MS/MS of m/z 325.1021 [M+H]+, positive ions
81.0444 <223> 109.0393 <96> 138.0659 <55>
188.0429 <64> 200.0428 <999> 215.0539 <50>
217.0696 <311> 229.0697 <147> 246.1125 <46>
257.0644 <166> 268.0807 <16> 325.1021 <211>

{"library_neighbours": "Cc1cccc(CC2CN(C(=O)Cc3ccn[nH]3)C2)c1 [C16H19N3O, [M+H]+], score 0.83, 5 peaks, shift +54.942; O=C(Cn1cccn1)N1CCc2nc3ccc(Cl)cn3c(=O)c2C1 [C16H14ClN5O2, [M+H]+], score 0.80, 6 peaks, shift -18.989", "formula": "C13H11F3N6O", "fragments": "217.0696 C8H8F3N4+, 200.0428 C8H5F3N3+, 81.0444 C4H5N2+", "smiles": "O=C(Cn1ccnc1)NCc1nnc2cc(C(F)(F)F)ccn12", "instrument": "Orbitrap ID-X", "collision_energy": "30% (normalized)"}
